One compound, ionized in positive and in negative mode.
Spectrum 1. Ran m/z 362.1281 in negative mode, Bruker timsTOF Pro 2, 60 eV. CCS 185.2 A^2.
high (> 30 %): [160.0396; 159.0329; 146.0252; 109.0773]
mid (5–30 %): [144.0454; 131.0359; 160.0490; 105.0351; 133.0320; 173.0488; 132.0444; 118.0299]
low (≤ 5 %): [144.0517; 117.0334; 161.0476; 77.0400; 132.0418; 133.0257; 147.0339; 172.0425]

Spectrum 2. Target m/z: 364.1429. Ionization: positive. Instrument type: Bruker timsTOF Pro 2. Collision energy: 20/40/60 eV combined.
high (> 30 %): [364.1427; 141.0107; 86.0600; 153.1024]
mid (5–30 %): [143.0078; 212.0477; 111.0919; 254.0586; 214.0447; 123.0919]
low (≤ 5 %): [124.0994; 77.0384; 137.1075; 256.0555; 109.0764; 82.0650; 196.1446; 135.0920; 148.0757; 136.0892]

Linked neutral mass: 363.1354 from 362.1281 as [M-H]-, 363.1356 from 364.1429 as [M+H]+
Formula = C18H22ClN3O3
Fragments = from the [M-H]- precursor, 160.0396 C9H6NO2-, 132.0444 C8H6NO-, 118.0299 C7H4NO-, 117.0334 C8H5O-, 109.0773 C6H9N2-
Smiles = Cc1c(C2COCCN2C(=O)Cc2ccc(O)cc2Cl)c(C)nn1C
